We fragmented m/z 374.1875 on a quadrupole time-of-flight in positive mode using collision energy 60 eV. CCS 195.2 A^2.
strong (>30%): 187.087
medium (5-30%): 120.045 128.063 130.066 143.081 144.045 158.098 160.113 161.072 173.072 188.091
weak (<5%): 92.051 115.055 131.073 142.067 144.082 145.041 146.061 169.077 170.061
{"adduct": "[M+H]+", "fragments": "187.087 C11H11N2O+; 173.072 C10H9N2O+; 128.063 C10H8+", "formula": "C23H23N3O2", "smiles": "O=C(CCCc1nc2ccccc2c(=O)[nH]1)N1Cc2ccccc2C2(CC2)C1"}
